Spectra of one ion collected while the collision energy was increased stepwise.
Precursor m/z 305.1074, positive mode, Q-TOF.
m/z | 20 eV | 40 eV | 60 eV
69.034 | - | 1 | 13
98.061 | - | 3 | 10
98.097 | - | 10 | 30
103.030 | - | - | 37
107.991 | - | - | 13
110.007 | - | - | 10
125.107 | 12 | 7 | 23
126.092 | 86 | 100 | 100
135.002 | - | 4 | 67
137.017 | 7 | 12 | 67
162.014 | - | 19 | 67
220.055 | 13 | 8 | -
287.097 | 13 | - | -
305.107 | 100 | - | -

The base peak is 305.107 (C14H17N4O2S+) when the collision energy is low and 126.092 (C7H12NO+) when it is high.
Q: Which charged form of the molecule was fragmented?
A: [M+H]+
Q: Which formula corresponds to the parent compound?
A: C14H16N4O2S
Q: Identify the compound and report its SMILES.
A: CC(CN1CCCC1=O)NC(=O)c1nc2cccnc2s1
